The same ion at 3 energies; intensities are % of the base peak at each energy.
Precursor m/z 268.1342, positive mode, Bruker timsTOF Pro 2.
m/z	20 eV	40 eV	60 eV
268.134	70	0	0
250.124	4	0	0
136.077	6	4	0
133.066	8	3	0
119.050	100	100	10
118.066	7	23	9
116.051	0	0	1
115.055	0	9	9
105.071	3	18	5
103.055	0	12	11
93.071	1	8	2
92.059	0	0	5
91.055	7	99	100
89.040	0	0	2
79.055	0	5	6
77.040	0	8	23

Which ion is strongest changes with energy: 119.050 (C8H7O+) at the low end, 91.055 (C7H7+) at the high end.
Precursor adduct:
[M+H]+
Which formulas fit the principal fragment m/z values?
119.050 C8H7O+; 118.066 C8H8N+; 105.071 C8H9+; 103.055 C8H7+; 91.055 C7H7+; 77.040 C6H5+
Chemical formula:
C17H17NO2
Report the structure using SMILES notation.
Cc1ccc(C(=O)NC2(c3ccccc3)COC2)cc1
Compound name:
4-methyl-N-(3-phenyloxetan-3-yl)benzamide
